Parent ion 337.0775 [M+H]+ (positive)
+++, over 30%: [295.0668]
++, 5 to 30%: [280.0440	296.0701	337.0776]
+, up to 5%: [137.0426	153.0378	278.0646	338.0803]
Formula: C16H17ClN2O2S
Smiles: CC(=O)Nc1cc(NCc2ccc(S(C)=O)cc2)ccc1Cl
Instrument: Bruker timsTOF Pro 2
Collision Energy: 20 eV
Ccs: 169.6
